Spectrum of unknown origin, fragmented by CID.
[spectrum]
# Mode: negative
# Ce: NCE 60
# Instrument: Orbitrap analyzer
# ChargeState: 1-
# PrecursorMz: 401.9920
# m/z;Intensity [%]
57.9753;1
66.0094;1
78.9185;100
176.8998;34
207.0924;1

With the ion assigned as [M-H]-, the free molecule has mass 401.9920 + 1.0073 = 402.9993.
The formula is C17H14BrN3O2S (+0.7 ppm, RDBE 12).
Breaking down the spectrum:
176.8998 C2BrN3S-, loss of C15H13O2
78.9185 Br-, loss of C17H13N3O2S; bromide
Substructure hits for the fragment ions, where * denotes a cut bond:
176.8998 *Sc1nnc(Br)n1*
Q: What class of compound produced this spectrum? Organoheterocyclic compounds > Azoles > Triazoles
Identified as Lesinurad (C17H14BrN3O2S); SMILES: c1(SCC(=O)O)nnc(Br)n1-c1ccc(C2CC2)c2ccccc12
